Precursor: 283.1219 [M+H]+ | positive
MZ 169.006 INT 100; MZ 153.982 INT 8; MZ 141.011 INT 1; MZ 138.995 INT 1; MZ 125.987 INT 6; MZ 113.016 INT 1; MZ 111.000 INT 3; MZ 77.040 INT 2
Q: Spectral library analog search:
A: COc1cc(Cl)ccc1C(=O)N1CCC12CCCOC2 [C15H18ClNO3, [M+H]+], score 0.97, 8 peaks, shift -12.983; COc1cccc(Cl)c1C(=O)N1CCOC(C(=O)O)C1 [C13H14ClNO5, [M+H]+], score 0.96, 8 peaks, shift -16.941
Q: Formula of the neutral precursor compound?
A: C14H19ClN2O2
Q: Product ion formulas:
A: 169.006 C8H6ClO2+, 153.982 C7H3ClO2+, 125.987 C6H3ClO+
Q: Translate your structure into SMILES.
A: CNC1CCCN(C(=O)c2c(Cl)cccc2OC)C1
Q: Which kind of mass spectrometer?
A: Bruker timsTOF Pro 2
Q: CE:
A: 40 eV
